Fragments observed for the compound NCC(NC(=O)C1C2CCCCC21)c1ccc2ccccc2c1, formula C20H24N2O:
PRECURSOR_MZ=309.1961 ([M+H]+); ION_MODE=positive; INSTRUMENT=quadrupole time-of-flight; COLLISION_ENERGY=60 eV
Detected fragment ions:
+++ [30-100%]	128.063 [C10H8+] 152.063 [C12H8+] 153.070 [C12H9+]
++ [5-30%]	67.055 [C5H7+] 77.039 [C6H5+] 79.054 [C6H7+] 95.086 [C7H11+] 151.055 [C12H7+]
Ion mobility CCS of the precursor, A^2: 186.1
